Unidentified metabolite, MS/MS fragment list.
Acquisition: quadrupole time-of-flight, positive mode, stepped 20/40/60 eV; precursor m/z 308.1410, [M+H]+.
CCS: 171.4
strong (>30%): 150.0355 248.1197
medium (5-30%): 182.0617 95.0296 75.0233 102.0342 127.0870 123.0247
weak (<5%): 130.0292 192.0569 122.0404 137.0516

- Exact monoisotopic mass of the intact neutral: 307.1332
- Parent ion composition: C15H19FN3O3+
- Assigned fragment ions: 248.1197 C13H15FN3O+; 182.0617 C9H9FNO2+; 150.0355 C8H5FNO+; 95.0296 C6H4F+; 75.0233 C6H3+
- What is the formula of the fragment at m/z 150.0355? C8H5FNO+
- Product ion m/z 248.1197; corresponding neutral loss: C2H4O2
- Anyone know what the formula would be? C15H18FN3O3
- Double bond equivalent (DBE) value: 8
- Substructure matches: ester, methoxy, aniline nitrogen, benzene ring, aryl fluoride
- Proposed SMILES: COC(=O)c1c(F)cccc1NCc1nnc(C(C)(C)C)o1
